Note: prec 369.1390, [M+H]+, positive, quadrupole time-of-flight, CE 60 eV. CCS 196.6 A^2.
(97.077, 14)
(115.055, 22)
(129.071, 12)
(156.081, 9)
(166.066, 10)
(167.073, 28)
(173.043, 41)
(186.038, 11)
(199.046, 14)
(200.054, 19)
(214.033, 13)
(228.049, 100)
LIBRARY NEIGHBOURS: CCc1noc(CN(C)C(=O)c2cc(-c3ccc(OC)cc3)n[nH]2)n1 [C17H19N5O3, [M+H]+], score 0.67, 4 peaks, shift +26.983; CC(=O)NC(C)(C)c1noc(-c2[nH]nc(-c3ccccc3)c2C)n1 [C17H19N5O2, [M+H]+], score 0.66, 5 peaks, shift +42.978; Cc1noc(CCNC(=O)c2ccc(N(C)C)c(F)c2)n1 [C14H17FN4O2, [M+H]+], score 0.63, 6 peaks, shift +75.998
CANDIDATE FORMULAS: C19H20N4O2S (+2.8 ppm), C26H21Cl (-4.0 ppm), C24H20N2S (-8.1 ppm); 102 CHNOPSFCl formulas within 10 ppm
FORMULA: C19H20N4O2S
SMILES: Cc1ncn(C(C)C(=O)Nc2sc(-c3ccccc3)cc2C(N)=O)c1C
